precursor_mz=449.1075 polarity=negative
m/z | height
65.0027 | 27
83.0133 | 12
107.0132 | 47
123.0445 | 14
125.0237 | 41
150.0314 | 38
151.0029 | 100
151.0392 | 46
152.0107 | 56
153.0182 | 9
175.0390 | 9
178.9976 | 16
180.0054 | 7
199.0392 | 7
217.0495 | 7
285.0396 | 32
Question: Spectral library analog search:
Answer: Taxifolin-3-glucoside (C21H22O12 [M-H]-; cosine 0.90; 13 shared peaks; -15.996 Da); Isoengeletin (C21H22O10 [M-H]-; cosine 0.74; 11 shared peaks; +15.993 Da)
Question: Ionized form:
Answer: [M-H]-
Question: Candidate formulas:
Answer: C16H29Cl2FN2O5S (-2.3 ppm), C21H22O11 (-3.2 ppm), C11H25ClFN8O4PS (+4.0 ppm), C17H19ClN8O5 (-4.3 ppm); 163 CHNOPSFCl formulas within 5 ppm
Question: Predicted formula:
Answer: C21H22O11
Question: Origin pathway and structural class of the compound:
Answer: Shikimates and Phenylpropanoids; Flavonoids; Dihydroflavonols
Question: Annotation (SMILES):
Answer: O1C(C)C(O)C(O)C(O)C1OC1C(=O)c2c(O)cc(O)cc2OC1c1ccc(O)c(O)c1
Question: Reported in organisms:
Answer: Smilax glabra, Vitis vinifera, Hypericum perforatum, Engelhardia roxburghiana and 18 more
Question: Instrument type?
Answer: Orbitrap ID-X
Question: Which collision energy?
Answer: NCE 60
